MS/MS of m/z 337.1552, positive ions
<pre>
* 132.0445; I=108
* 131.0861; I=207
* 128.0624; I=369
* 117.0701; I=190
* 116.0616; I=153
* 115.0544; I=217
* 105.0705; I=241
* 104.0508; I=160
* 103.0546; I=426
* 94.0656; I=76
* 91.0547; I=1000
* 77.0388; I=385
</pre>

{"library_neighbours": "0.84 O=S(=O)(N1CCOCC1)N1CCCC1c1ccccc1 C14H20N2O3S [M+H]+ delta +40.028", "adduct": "[M+H]+", "formula": "C20H20N2O3", "rdbe": "12", "smiles": "c1ccc(OCc2noc(C3(c4ccccc4)CCOCC3)n2)cc1", "instrument": "Bruker timsTOF Pro 2", "collision_energy": "60 eV", "ccs": "176.6"}
